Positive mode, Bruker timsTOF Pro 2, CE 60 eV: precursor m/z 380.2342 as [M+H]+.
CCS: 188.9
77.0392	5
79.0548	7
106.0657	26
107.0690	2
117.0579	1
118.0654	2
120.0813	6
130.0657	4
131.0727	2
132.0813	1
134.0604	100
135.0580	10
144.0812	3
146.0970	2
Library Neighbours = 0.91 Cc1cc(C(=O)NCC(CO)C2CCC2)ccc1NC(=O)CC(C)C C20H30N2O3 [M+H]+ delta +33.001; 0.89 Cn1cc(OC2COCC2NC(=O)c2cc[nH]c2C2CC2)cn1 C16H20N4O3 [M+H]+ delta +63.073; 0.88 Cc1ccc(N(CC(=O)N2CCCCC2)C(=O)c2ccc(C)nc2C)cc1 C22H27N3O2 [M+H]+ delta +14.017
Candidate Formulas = C18H32F3N3S (+0.1 ppm), C16H29N9S (+0.7 ppm), C15H31ClFN7O (+1.7 ppm), C23H29N3O2 (+2.5 ppm); 35 CHNOPSFCl formulas within 10 ppm
Formula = C23H29N3O2
Fragments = 134.0604 C8H8NO+, 120.0813 C8H10N+, 106.0657 C7H8N+
Diagnostic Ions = 77.0392 = phenyl
Rdbe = 11
Groups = amide, benzene ring, pyridine, piperidine
Smiles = Cc1cc(C(=O)N2CCC(c3ccncc3)CC2)ccc1NC(=O)CC(C)C
